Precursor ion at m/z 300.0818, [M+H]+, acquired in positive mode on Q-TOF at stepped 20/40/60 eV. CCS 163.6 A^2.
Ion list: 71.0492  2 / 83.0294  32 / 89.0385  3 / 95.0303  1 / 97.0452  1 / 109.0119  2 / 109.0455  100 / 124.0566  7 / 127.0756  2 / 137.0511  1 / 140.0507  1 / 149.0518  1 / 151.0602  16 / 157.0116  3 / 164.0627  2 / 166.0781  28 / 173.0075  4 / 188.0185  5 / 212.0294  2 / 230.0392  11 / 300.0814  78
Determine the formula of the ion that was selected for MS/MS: C12H15FN3O3S+. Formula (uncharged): C12H14FN3O3S. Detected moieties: aniline nitrogen; sulfonamide; benzene ring; aryl fluoride. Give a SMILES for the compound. Cc1c(F)cccc1S(=O)(=O)Nc1noc(C(C)C)n1. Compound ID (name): 3-fluoro-2-methyl-N-[5-(propan-2-yl)-1,2,4-oxadiazol-3-yl]benzene-1-sulfonamide.
